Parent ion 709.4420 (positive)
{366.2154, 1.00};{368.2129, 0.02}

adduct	[2M+Na]+
formula	C20H29N3O2
precursor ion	C40H58N6NaO4+
fragments	366.2154 C20H29N3NaO2+
instrument	Bruker timsTOF Pro 2
collision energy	20/40/60 eV combined
ccs	281.8
